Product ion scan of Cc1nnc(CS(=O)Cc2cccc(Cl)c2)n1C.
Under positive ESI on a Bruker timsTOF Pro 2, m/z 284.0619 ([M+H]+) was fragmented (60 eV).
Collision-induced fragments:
strong (>30%): 111.079
medium (5-30%): 96.056 [C4H6N3+] 110.072 [C5H8N3+]
Collision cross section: 152.5
